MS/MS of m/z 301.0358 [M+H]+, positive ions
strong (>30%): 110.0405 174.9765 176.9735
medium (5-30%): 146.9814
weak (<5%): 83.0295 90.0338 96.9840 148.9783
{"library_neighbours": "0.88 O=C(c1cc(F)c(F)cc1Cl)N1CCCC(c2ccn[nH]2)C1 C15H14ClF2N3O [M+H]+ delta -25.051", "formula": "C13H8ClF3N2O", "fragments": "174.9765 C7H2ClF2O+; 110.0405 C6H5FN+", "smiles": "O=C(NCc1ncccc1F)c1ccc(F)c(Cl)c1F", "instrument": "Bruker timsTOF Pro 2", "collision_energy": "40 eV", "ccs": "160.2"}
